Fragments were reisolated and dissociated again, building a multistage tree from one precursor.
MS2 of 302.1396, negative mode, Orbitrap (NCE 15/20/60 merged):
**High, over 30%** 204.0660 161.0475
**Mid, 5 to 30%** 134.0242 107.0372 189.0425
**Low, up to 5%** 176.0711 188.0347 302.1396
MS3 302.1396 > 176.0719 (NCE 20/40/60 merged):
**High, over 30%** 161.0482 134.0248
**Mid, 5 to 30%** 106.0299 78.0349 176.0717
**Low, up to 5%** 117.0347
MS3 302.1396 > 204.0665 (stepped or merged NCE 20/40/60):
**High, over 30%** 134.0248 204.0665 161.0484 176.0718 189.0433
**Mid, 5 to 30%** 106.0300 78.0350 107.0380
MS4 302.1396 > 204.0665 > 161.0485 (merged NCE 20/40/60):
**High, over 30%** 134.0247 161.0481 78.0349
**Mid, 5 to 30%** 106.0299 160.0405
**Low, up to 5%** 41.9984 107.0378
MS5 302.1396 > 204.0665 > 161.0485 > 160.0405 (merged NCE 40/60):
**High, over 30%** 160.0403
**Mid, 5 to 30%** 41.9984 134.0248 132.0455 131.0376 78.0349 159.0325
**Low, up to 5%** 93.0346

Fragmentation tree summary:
C17H20NO4- -(C7H10O2)-> C10H10NO2-
C17H20NO4- -(C6H10O)-> C11H10NO3- -(C2H3O)-> C9H7NO2- -(H)-> C9H6NO2-
Q: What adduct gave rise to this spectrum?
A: [M-H]-
Q: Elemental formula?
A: C17H21NO4
Q: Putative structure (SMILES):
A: COc1ccc(NC(=O)C2CC(=O)OC23CCCCC3)cc1
